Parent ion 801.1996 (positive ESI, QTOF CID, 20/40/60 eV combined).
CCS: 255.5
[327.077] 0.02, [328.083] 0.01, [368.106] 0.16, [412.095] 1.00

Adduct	[2M+Na]+
Neutral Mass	389.1045
Formula	C18H19N3O5S
Smiles	COc1ccc(C)cc1N1CC(C(=O)NCc2nc(C(=O)O)cs2)CC1=O
Name	2-({[1-(2-methoxy-5-methylphenyl)-5-oxopyrrolidin-3-yl]formamido}methyl)-1,3-thiazole-4-carboxylic acid
